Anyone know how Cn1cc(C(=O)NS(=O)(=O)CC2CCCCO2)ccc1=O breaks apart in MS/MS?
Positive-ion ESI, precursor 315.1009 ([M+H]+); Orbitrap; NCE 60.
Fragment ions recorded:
w <5% at m/z 80.049 [C5H6N+],95.013,108.044 [C6H6NO+],110.060 [C6H8NO+],126.055.
m 5-30% at m/z 136.039 [C7H6NO2+],153.066 [C7H9N2O2+],154.050.
s >30% at m/z 135.055 [C7H7N2O+].
